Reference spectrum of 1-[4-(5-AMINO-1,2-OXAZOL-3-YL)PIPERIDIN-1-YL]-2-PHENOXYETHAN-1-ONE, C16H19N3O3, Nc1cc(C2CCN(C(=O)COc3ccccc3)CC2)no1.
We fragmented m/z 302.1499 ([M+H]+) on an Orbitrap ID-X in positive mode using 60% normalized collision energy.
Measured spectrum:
79.0539		94
82.0648		14
84.0804		14
94.0647		13
95.0488		100
96.0804		14
105.0444		41
106.0648		36
107.0488		89
121.0757		13
151.0865		22
